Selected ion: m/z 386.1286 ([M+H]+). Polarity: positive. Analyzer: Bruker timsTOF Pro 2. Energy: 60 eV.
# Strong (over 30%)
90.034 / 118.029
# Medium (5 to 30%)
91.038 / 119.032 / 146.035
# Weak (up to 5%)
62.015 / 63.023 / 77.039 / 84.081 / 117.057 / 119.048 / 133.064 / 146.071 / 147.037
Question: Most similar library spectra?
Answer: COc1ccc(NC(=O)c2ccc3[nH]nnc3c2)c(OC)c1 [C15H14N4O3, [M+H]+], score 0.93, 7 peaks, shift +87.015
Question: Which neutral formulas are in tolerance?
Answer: C10H21ClFN9O2S (+0.5 ppm), C12H18F3N5O6 (+1.1 ppm), C18H19N5O3S (+1.2 ppm), C19H12FN9 (+3.5 ppm), C15H15N9O4 (-8.8 ppm); 122 CHNOPSFCl formulas within 10 ppm
Question: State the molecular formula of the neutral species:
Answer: C18H19N5O3S
Question: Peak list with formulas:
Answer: 146.035 C7H4N3O+, 90.034 C6H4N+, 77.039 C6H5+, 63.023 C5H3+
Question: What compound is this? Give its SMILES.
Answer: N1(C(=O)c2ccc3[nH]nnc3c2)CCC(NS(=O)(=O)c2ccccc2)CC1
